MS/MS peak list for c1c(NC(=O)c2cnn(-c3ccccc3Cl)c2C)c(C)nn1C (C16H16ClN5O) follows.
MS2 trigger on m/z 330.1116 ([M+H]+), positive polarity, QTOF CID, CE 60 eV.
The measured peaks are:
peak(111.000, 58) = C6H4Cl+;
peak(123.000, 22);
peak(128.050, 49);
peak(150.011, 57);
peak(152.026, 80);
peak(155.061, 100) = C10H7N2+;
peak(156.067, 78);
peak(164.026, 40);
peak(167.038, 23);
peak(184.063, 43);
peak(219.032, 88) = C11H8ClN2O+
